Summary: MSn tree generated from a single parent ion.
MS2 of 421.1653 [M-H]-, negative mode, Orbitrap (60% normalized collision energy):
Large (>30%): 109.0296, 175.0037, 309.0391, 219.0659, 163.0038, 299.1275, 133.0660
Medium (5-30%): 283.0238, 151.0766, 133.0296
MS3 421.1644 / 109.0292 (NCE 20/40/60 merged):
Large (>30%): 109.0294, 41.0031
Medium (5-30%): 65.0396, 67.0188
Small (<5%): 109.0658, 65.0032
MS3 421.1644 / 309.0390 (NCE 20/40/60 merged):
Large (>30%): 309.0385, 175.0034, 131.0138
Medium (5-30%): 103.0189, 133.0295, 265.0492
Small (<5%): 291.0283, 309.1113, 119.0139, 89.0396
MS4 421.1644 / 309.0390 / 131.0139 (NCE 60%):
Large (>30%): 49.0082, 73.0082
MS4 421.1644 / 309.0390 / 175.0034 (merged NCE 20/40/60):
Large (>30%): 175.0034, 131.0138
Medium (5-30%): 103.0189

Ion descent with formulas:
C25H25O6-, minus C19H20O4 gives C6H5O2-
C25H25O6-, minus C8H16 gives C17H9O6-
- Which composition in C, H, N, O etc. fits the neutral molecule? C25H26O6
- Structure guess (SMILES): C(C)(C)=CCc1c(-c2ccc(O)cc2O)oc2c(CC=C(C)C)c(O)cc(O)c2c1=O
- Structure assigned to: Mulberrin
